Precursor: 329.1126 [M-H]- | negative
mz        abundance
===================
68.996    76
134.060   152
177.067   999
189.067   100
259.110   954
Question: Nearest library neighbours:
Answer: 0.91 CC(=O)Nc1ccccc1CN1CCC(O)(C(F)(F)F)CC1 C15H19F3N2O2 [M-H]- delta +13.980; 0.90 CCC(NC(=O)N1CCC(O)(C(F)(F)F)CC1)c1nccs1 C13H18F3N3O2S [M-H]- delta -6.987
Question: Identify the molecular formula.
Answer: C15H17F3N2O3
Question: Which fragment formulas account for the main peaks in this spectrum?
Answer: 259.110 C14H15N2O3-; 177.067 C9H9N2O2-; 134.060 C8H8NO-
Question: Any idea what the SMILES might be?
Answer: O=C(c1cc(C2CC2)[nH]c(=O)c1)N1CCC(O)(C(F)(F)F)CC1
Question: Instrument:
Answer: Bruker timsTOF Pro 2
Question: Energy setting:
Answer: 40 eV
Question: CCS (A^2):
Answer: 179.9
